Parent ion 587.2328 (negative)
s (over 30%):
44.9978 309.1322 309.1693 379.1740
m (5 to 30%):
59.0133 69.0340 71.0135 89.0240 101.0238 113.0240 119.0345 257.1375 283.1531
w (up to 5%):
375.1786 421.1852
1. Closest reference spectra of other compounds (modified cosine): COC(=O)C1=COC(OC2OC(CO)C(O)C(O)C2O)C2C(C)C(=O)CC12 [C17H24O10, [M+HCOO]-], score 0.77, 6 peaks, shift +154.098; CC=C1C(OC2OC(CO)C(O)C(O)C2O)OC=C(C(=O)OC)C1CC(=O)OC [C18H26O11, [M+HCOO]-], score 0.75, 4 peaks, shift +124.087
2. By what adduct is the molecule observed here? [M+HCOO]-
3. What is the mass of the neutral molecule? 542.2363
4. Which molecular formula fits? C26H38O12
5. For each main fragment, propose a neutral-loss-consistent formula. 379.1740 C20H27O7-, 309.1693 C17H25O5-, 309.1322 C16H21O6-, 89.0240 C3H5O3-, 44.9978 CHO2-
6. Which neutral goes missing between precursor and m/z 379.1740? C7H12O7
7. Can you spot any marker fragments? 113.0240 = hexuronic-acid or hexose ring fragment, 59.0133 = acetate or sugar cross-ring ion
8. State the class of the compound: Organooxygen compounds / Carbohydrates and carbohydrate conjugates
9. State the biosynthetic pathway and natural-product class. Terpenoids; Monoterpenoids; Secoiridoid monoterpenoids
10. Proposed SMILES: CC=C1C(OC2OC(CO)C(O)C(O)C2O)OC=C2C(=O)OC3CC(C(C)CO)C(COC(=O)CC21)C3C
11. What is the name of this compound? Jasminin
12. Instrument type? Orbitrap ID-X
13. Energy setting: 30% (normalized)
